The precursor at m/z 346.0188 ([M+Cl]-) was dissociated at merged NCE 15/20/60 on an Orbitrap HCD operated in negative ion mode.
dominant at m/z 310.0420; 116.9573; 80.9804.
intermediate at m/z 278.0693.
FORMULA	C13H14ClN3O2S
FRAGMENTS	310.0420 C13H13ClN3O2S-; 116.9573 C4H2ClS-; 80.9804 C4HS-
NEUTRAL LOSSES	ClH (hydrogen chloride) to 310.0420
GROUPS	amide, thiophene, pyrazole, aryl chloride
SMILES	O=C(Nc1cnn(CC2CCCO2)c1)c1ccc(Cl)s1
